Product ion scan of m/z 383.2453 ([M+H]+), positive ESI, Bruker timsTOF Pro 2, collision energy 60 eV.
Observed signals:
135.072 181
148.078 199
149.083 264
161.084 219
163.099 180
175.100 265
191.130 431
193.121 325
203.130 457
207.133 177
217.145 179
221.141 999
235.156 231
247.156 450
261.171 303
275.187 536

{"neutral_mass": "382.2369", "precursor_ion": "C22H31N4O2+", "fragments": "175.100 C9H11N4+, 163.099 C8H11N4+, 161.084 C8H9N4+, 149.083 C7H9N4+", "formula": "C22H30N4O2", "rdbe": "10", "groups": "alcohol, aniline nitrogen, benzene ring, piperidine, pyrimidine", "smiles": "Cc1ccc(OC2CCN(c3cc(N4CCCC(CO)C4)ncn3)CC2)cc1"}
